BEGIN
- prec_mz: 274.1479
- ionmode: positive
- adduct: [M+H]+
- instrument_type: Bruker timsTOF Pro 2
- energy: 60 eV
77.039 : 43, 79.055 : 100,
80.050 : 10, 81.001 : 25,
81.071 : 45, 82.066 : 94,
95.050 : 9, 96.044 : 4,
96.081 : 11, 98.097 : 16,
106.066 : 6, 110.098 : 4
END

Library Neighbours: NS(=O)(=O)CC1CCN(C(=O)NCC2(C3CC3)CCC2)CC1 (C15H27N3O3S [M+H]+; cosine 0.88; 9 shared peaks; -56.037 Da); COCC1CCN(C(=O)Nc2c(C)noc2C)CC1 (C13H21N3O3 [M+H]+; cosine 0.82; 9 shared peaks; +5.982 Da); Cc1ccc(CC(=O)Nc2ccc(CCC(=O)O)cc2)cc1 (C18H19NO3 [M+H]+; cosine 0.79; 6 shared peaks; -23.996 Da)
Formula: C13H23NO3S
Name: 1-[4-(methanesulfonylmethyl)piperidin-1-yl]-2-(1-methylcyclopropyl)ethan-1-one
Smiles: CC1(CC(=O)N2CCC(CS(C)(=O)=O)CC2)CC1
